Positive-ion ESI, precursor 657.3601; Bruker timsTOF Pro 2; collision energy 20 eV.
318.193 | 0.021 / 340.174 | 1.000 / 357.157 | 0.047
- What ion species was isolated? [2M+Na]+
- Write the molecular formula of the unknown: C16H23N5O2
- Write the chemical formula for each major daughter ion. 340.174 C16H23N5NaO2+
- DBE: 8
